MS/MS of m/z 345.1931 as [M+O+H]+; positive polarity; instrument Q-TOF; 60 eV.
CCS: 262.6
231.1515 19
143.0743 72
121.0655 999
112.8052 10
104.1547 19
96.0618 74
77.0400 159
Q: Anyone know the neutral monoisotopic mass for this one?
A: 328.1899
Q: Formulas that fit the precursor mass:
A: C15H25FN4O3 (-0.5 ppm), C18H24N4O2 (+3.0 ppm), C11H21FN10O (+7.7 ppm), C15H25F5N2 (-8.8 ppm); 28 CHNOPSFCl formulas within 10 ppm
Q: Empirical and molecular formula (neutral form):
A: C18H24N4O2
Q: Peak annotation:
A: 143.0743 C10H9N+; 121.0655 C8H9O+; 77.0400 C6H5+
Q: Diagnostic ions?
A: 121.0655 = methoxybenzyl; 77.0400 = phenyl
Q: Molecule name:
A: 1-(5-cyclopropyl-1,3,4-oxadiazol-2-yl)-4-[(4-methoxyphenyl)methyl]-1,4-diazepane
Q: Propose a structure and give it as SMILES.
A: O(C)c1ccc(CN2CCCN(c3nnc(C4CC4)o3)CC2)cc1
